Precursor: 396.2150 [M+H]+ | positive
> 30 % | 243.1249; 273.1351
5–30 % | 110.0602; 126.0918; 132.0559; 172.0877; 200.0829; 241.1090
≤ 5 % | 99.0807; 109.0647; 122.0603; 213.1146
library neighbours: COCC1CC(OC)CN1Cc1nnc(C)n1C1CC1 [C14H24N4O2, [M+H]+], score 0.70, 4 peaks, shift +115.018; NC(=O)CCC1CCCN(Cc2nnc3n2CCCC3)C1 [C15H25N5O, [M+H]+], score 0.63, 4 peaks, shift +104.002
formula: C20H25N7O2
fragments: 273.1351 C14H17N4O2+; 243.1249 C13H15N4O+; 241.1090 C13H13N4O+; 200.0829 C11H10N3O+; 172.0877 C10H10N3+; 132.0559 C7H6N3+; 126.0918 C7H12NO+; 110.0602 C6H8NO+
groups: methoxy; tertiary amine; pyridine; piperidine
smiles: COC1(c2nc(-c3ccccn3)no2)CCN(Cc2nnc(C)n2C2CC2)CC1
instrument: Bruker timsTOF Pro 2
collision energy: 40 eV
ccs: 191.0
